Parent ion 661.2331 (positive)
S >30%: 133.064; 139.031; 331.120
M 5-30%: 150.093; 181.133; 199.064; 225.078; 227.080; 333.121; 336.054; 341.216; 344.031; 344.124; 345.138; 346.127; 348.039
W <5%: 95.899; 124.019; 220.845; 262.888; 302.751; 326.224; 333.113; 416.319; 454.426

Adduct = [2M+H]+
Formula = C18H19ClN2O2
Groups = alcohol; urea; benzene ring; aryl chloride
Smiles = Cc1cc(CNC(=O)NC2c3ccccc3CC2O)ccc1Cl
Instrument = Bruker timsTOF Pro 2
Collision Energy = 20/40/60 eV combined
Ccs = 243.5
